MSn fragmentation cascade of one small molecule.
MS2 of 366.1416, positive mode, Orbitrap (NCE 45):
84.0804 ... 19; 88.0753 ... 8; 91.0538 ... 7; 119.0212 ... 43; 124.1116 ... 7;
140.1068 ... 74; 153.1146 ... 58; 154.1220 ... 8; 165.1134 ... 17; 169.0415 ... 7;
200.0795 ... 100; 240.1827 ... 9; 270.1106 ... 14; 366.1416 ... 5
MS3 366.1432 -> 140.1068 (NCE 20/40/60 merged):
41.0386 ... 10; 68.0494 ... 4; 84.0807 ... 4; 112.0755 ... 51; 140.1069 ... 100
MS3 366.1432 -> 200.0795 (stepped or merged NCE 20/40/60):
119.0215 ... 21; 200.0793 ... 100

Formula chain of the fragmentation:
C18H21N3NaO4+ -(C9H10O3)-> C9H11N3NaO+
1. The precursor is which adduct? [M+Na]+
2. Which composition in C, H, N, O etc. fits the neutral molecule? C18H21N3O4
3. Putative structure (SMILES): COc1ccccc1OCC(=O)N1CCCC(Oc2ncccn2)C1
